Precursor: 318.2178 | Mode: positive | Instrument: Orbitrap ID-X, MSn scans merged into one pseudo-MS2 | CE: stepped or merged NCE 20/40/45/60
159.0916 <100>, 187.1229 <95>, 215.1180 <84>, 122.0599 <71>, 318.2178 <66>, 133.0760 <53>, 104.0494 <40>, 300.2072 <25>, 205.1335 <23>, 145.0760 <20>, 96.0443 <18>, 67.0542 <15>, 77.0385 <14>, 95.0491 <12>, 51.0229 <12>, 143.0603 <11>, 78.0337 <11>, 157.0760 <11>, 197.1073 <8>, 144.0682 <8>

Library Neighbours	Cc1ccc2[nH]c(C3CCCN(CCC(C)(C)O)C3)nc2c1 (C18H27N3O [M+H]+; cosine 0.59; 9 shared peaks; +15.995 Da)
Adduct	[M+H]+
Candidate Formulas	C18H27N3O2 (+0.6 ppm), C8H25F2N9O2 (+1.9 ppm), C13H28ClN7 (+3.3 ppm); 7 CHNOPSFCl formulas within 5 ppm
Formula	C18H27N3O2
Fragments	300.2072 C18H26N3O+, 215.1180 C13H15N2O+, 205.1335 C12H17N2O+, 187.1229 C12H15N2+, 159.0916 C10H11N2+, 133.0760 C8H9N2+, 122.0599 C7H8NO+, 104.0494 C7H6N+
Smiles	CC(O)c1cccc(N2CCC(C(=O)N3CCCCC3)CC2)n1
